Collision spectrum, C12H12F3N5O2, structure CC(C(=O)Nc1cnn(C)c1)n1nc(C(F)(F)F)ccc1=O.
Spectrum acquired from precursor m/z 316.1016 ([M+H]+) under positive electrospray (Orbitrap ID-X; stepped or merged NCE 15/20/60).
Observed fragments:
m/z (Th) | 316.1027 | 219.0372 | 191.0422 | 171.0362 | 165.0267 | 150.0157 | 145.0205 | 124.0865 | 123.0049 | 98.0709 | 83.0600
norm. int. | 99 | 1000 | 653 | 25 | 581 | 36 | 25 | 62 | 22 | 289 | 26
ann | C12H13F3N5O2+ | C8H6F3N2O2+ | C7H6F3N2O+ | C7H5F2N2O+ | C5H4F3N2O+ | - | C5H3F2N2O+ | C6H10N3+ | - | C4H8N3+ | C4H7N2+
